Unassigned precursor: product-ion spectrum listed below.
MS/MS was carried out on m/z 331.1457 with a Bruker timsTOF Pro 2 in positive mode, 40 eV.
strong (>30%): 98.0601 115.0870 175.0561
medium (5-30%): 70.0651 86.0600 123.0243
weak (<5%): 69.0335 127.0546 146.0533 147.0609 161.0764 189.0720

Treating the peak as [M+H]+ leaves a neutral of 331.1457 - 1.0073 = 330.1384 Da.
Accurate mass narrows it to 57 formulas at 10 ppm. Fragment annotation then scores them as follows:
C18H19FN2O3 +1.4 ppm, 100%
C11H16F2N8O2 +6.0 ppm, 100%
C16H16F2N6 -6.1 ppm, 100%
On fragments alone C18H19FN2O3 and C16H16F2N6 are a draw. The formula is C18H19FN2O3 (+1.4 ppm, RDBE 10).
Breaking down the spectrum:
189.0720 C12H10FO+, loss of C6H10N2O2
175.0561 C11H8FO+, loss of C7H12N2O2
147.0609 C10H8F+, loss of C8H12N2O3
146.0533 C10H7F+, loss of C8H13N2O3
127.0546 C10H7+, loss of C8H13FN2O3
115.0870 C5H11N2O+, loss of C13H9FO2
98.0601 C5H8NO+, loss of C13H12FNO2
86.0600 C4H8NO+, loss of C14H12FNO2
70.0651 C4H8N+, loss of C14H12FNO3; pyrrolinium (proline/pyrrolidine immonium)
Putative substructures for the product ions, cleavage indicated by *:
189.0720 *CCc1ccc(-c2ccccc2F)o1
175.0561 *Cc1ccc(-c2ccccc2F)o1
115.0870 *N1CCC(C(N)=O)C1
70.0651 *C1CCN(*)C1
Solution: 1-{3-[5-(2-fluorophenyl)furan-2-yl]propanoyl}pyrrolidine-3-carboxamide (C18H19FN2O3), SMILES NC(=O)C1CCN(C(=O)CCc2ccc(-c3ccccc3F)o2)C1.
